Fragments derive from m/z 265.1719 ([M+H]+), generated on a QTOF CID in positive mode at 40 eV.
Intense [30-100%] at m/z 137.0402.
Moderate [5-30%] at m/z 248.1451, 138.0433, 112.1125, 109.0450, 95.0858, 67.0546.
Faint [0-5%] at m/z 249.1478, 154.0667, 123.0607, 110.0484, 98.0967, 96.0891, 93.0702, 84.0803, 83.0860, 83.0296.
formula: C15H21FN2O
smiles: Cc1ccc(F)c(C(=O)N2CCCC(C)C2CN)c1
